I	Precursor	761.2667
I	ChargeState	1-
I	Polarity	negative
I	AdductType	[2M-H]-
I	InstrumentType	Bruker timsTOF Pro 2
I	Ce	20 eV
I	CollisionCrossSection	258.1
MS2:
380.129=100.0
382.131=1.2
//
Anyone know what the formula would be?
C17H23N3O5S
Which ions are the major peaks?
380.129 C17H22N3O5S-
